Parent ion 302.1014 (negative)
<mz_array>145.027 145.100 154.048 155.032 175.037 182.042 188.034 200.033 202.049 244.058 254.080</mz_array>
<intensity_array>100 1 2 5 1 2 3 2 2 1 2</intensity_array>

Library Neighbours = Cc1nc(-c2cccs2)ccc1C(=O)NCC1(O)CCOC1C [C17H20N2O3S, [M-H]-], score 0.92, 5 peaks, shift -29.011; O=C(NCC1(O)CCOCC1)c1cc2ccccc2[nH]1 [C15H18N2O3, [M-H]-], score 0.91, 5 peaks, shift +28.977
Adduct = [M-H]-
Neutral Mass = 303.1082
Candidate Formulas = C14H16F3NO3 (+1.5 ppm), C12H13N7O3 (+2.3 ppm), C10H23FNO4PS (+5.7 ppm), C7H13F4N7O2 (+6.6 ppm), C11H17N3O7 (+6.7 ppm); 43 CHNOPSFCl formulas within 10 ppm
Formula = C14H16F3NO3
Fragments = 188.034 C8H5F3NO-, 155.032 C8H5F2O-, 145.027 C7H4F3-
Groups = amide, alcohol, benzene ring, trifluoromethyl
Smiles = O=C(NCC1(O)CCOCC1)c1ccc(C(F)(F)F)cc1
Name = N-[(4-hydroxyoxan-4-yl)methyl]-4-(trifluoromethyl)benzamide
Instrument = Bruker timsTOF Pro 2
Collision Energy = 40 eV
Ccs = 166.7
